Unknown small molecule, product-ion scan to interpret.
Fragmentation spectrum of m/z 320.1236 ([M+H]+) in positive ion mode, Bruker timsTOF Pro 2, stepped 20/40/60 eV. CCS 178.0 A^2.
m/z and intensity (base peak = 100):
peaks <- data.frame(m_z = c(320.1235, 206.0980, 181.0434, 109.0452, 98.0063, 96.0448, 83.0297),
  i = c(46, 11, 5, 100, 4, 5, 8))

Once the [M+H]+ adduct is accounted for, M = 320.1236 - 1.0073 = 319.1163 Da.
Mass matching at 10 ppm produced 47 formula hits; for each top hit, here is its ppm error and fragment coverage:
C13H19F2N3O2S -0.9 ppm, 100%
C16H18FN3OS +2.7 ppm, 100%
C9H15F2N9S +7.5 ppm, 100%
Equally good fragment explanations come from C16H18FN3OS and C9H15F2N9S. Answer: C16H18FN3OS, with +2.7 ppm error and RDBE 9.
Candidate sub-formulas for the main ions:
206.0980 C12H13FNO+, loss of C4H6N2S
181.0434 C8H9N2OS+, loss of C8H10FN
109.0452 C7H6F+, loss of C9H13N3OS; fluorobenzyl
98.0063 C4H4NS+, loss of C12H15FN2O
96.0448 C5H6NO+, loss of C11H13FN2S
Cleavage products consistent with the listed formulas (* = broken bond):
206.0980 *C(=O)C1CCN(Cc2ccc(F)cc2)C1
109.0452 *Cc1ccc(F)cc1
98.0063 *Cc1nccs1
96.0448 *C(=O)C1CCN(*)C1
Confirmed: O=C(NCc1nccs1)C1CCN(Cc2ccc(F)cc2)C1 (C16H18FN3OS).
